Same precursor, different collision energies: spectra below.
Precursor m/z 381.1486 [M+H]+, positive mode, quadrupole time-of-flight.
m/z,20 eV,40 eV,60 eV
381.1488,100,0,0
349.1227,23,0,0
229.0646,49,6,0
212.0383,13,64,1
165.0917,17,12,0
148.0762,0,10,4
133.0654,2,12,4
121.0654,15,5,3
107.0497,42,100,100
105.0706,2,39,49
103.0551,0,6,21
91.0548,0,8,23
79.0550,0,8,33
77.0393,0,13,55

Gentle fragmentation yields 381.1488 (C18H25N2O5S+) as the main ion, while stronger fragmentation makes 107.0497 (C7H7O+) the main ion.
FORMULA	C18H24N2O5S
SMILES	COCc1ccc(C2CCCN2CCOc2ccc(S(N)(=O)=O)cc2)o1
